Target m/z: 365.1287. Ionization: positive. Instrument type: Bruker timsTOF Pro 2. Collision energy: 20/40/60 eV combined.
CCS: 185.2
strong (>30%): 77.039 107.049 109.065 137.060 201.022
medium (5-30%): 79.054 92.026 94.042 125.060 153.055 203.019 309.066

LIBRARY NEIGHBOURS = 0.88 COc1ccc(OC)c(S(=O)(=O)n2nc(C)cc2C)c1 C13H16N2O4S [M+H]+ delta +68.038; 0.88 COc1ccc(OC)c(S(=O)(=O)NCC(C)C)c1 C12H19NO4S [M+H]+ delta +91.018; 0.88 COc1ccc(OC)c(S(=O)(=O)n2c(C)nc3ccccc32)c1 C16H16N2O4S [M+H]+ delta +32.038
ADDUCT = [M+H]+
CANDIDATE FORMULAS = C10H26Cl2N6O2S (-0.2 ppm), C16H20N4O4S (+2.5 ppm), C12H20N4O9 (-4.4 ppm), C15H19F3N2O5 (-8.7 ppm); 113 CHNOPSFCl formulas within 10 ppm
FORMULA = C16H20N4O4S
FRAGMENTS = 201.022 C8H9O4S+; 137.060 C8H9O2+; 77.039 C6H5+
SMILES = COc1ccc(OC)c(S(=O)(=O)Nc2nn(C(C)(C)C)cc2C#N)c1
